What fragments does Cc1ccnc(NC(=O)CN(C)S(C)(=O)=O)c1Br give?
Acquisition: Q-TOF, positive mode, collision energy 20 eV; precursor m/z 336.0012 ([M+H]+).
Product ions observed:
122.0274 100 C3H8NO2S+
186.9871 18 C6H8BrN2+
226.9820 26 C8H8BrN2O+
257.0163 58 C9H12BrN3O+
258.0091 24
336.0016 88 C10H15BrN3O3S+
CCS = 157.9
